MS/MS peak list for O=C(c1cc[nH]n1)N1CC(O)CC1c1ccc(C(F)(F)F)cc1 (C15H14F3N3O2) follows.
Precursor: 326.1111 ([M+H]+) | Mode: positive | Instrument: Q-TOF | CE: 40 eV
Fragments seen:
- > 30 %: 95.0243
- 5–30 %: 177.0516, 214.0840
- ≤ 5 %: 136.0507, 154.0614, 194.0781, 197.0582
Ion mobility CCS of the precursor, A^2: 171.9
